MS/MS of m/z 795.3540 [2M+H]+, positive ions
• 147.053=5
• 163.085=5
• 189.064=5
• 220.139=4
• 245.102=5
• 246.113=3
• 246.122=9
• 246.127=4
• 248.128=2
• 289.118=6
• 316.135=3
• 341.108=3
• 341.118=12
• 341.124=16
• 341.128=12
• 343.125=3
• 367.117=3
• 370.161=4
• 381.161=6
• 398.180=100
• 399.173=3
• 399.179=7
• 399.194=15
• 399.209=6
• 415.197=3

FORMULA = C20H23N5O4
SMILES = Cn1nccc1C1C(C(=O)NCc2ccccc2[N+](=O)[O-])CCC(=O)N1C1CC1
INSTRUMENT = Bruker timsTOF Pro 2
COLLISION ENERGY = 40 eV
CCS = 277.5
